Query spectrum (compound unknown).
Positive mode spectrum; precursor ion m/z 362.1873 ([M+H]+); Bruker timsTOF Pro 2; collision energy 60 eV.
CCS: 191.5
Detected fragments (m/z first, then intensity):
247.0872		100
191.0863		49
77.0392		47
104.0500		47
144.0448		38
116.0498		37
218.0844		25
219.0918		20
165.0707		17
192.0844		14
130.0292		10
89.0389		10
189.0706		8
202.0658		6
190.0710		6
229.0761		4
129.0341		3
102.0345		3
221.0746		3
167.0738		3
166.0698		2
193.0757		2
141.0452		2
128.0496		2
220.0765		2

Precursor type [M+H]+; M(neutral) = 362.1873 - 1.0073 = 361.1800 Da.
Mass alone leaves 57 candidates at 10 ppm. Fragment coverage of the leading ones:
C13H25FN7O2P +2.5 ppm, 78%
C22H23N3O2 +2.8 ppm, 95%
C12H21F2N9O2 +3.9 ppm, 80%
The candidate C22H23N3O2 wins on explained fragment intensity; error +2.8 ppm, RDBE 13.
Can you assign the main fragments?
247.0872 C16H11N2O+, loss of C6H13NO
219.0918 C15H11N2+, loss of C7H13NO2
218.0844 C15H10N2+, loss of C7H14NO2
202.0658 C15H8N+, loss of C7H16N2O2
77.0392 C6H5+, loss of C16H19N3O2; phenyl
Match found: C22H23N3O2 / COC1CCN(C(=O)c2cn(-c3ccccc3)nc2-c2ccccc2)CC1
